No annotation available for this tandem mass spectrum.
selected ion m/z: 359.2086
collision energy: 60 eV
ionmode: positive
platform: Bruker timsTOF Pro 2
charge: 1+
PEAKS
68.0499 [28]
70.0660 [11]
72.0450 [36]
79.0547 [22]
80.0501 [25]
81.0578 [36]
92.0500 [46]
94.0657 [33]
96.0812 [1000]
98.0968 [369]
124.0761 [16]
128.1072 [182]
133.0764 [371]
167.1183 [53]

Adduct [M+H]+ -> M = 359.2086 - 1.0073 = 358.2013 Da
Searched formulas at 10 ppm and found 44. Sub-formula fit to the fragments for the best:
C12H26N10OS +0.4 ppm, 100%
C16H27FN4O4 -0.9 ppm, 100%
C19H26N4O3 +2.3 ppm, 100%
C17H23FN8 -4.6 ppm, 100%
C24H26N2O -8.9 ppm, 100%
Coverage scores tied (C19H26N4O3, C17H23FN8); formula set to C19H26N4O3 (+2.3 ppm, RDBE 9).
What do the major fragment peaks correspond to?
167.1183 C9H15N2O+, loss of C10H12N2O2
133.0764 C8H9N2+, loss of C11H18N2O3
128.1072 C7H14NO+, loss of C12H13N3O2
98.0968 C6H12N+, loss of C13H15N3O3
96.0812 C6H10N+, loss of C13H17N3O3
Correct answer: COC1CCCCN(CC(=O)NCCn2c(C)nc3ccccc32)C1=O with formula C19H26N4O3
Stereochemistry: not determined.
